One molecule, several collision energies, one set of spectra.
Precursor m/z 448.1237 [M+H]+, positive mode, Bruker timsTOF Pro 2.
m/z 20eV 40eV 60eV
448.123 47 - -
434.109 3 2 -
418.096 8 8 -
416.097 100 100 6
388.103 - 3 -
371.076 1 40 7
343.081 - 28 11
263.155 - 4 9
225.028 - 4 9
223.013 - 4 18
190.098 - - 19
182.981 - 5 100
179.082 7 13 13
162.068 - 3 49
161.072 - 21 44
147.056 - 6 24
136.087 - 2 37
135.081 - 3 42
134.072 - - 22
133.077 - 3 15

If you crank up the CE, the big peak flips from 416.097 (C20H23BrN3O2+) to 182.981 (C8H8Br+).
FRAGMENTS	416.097 C20H23BrN3O2+, 371.076 C19H20BrN2O+, 223.013 C11H12Br+, 190.098 C10H12N3O+, 182.981 C8H8Br+, 179.082 C9H11N2O2+, 162.068 C8H8N3O+, 161.072 C9H9N2O+
FORMULA	C21H26BrN3O3
SMILES	n12nc(C(=O)OC)cc1C(NC(=O)C(C)(C)Cc1ccc(Br)c(C)c1)CCC2
